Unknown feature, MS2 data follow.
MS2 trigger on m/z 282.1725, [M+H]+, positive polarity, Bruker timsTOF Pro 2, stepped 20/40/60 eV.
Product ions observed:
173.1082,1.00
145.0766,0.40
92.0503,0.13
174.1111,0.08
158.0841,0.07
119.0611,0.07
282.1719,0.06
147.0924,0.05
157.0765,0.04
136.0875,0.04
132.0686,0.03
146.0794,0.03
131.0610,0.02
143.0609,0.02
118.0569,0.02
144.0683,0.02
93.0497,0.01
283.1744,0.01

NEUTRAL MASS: 281.1640
FRAGMENTS: 173.1082 C11H13N2+; 158.0841 C10H10N2+; 145.0766 C9H9N2+
FORMULA: C16H19N5
RDBE: 10
GROUPS: aniline nitrogen; benzene ring; imidazole; pyrimidine
SMILES: CCn1c(C(C)Nc2ncc(C)cn2)nc2ccccc21
NAME: N-[1-(1-ethyl-1H-1,3-benzodiazol-2-yl)ethyl]-5-methylpyrimidin-2-amine
